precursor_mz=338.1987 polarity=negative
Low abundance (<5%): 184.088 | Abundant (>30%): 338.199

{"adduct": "[M-H]-", "candidate_formulas": "C19H25N5O (+0.2 ppm), C11H27ClFN9 (-0.7 ppm), C15H30FNO6 (+0.8 ppm), C11H29N7O3S (+2.1 ppm), C16H26FN5O2 (-3.2 ppm); 11 CHNOPSFCl formulas within 5 ppm", "formula": "C19H25N5O", "groups": "amide; secondary amine; aniline nitrogen; benzene ring; piperidine", "smiles": "Cc1ccc(Nc2cccc(C(=O)NCC3(C)CCNCC3)c2)nn1", "instrument": "Orbitrap ID-X", "collision_energy": "20% (normalized)"}
